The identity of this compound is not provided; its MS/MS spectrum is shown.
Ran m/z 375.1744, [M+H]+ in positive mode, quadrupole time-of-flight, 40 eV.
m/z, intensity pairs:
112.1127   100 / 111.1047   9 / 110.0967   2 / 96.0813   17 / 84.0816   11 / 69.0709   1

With [M+H]+ as the ion type, we get M = 375.1744 - 1.0073 = 374.1671.
A 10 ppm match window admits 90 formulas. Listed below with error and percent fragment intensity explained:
C13H26N8OS2 +0.1 ppm, 100%
C20H26N2O3S +1.9 ppm, 100%
C12H22N8O6 +2.4 ppm, 100%
C21H19FN6 +4.3 ppm, 100%
Coverage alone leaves C20H26N2O3S and C12H22N8O6 tied. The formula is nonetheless C20H26N2O3S (+1.9 ppm, RDBE 9).
My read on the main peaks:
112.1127 C7H14N+, loss of C13H13NO3S
111.1047 C7H13N+, loss of C13H14NO3S
96.0813 C6H10N+, loss of C14H17NO3S
84.0816 C5H10N+, loss of C15H17NO3S; tetrahydropyridinium (piperidine type)
Output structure CCN1CCC(N(c2ccccc2)S(=O)(=O)c2ccccc2OC)CC1, formula C20H26N2O3S.
